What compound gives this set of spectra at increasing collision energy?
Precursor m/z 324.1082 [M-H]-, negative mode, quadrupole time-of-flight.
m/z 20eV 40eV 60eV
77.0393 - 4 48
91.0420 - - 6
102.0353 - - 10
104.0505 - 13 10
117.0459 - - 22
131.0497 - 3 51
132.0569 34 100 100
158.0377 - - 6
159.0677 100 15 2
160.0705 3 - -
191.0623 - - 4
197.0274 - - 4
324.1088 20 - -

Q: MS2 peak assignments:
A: 159.0677 C8H7N4-, 77.0393 C6H5-
Q: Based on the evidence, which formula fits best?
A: C14H14F3N5O
Q: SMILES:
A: O=C(NCC1CC1C(F)(F)F)Nc1cnn(-c2ccccc2)n1
